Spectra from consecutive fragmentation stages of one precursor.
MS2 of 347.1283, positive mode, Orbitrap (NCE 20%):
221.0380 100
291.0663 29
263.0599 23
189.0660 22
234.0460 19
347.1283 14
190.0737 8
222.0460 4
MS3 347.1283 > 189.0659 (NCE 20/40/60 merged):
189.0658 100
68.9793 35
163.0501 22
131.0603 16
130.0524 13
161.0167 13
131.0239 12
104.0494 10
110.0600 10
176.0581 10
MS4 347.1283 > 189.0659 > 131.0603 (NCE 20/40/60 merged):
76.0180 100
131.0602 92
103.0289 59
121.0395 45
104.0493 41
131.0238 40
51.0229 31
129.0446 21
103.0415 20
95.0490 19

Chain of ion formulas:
C15H19N6O2S+ -(C5H10N4S)-> C10H9N2O2+ -(C2H2O2)-> C8H7N2+
Question: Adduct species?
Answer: [M+H]+
Question: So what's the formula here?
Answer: C15H18N6O2S
Question: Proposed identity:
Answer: methyl 2-{[(1-tert-butyl-1H-1,2,3,4-tetrazol-5-yl)sulfanyl]methyl}imidazo[1,2-a]pyridine-8-carboxylate
Question: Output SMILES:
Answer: COC(=O)c1cccn2cc(CSc3nnnn3C(C)(C)C)nc12
